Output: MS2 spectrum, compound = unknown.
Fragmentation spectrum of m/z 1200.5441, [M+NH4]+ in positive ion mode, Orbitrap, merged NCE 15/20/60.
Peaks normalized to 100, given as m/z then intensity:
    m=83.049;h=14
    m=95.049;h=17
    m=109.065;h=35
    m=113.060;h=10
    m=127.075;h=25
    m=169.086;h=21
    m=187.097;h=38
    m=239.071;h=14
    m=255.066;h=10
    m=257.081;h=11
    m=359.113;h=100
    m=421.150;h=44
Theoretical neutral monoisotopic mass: 1182.5094. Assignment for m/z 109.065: C7H9O+. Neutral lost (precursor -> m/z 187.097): C48H71NO22. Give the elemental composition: C57H82O26. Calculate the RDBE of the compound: 17. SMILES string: COC(C(=O)C(O)C(C)O)C1Cc2cc3cc(OC4CC(OC5CC(O)C(OC)C(C)O5)C(OC(C)=O)C(C)O4)c(C)c(O)c3c(O)c2C(=O)C1OC1CC(OC2CC(OC3CC(C)(O)C(OC(C)=O)C(C)O3)C(O)C(C)O2)C(O)C(C)O1. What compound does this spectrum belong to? chromomycin a3.
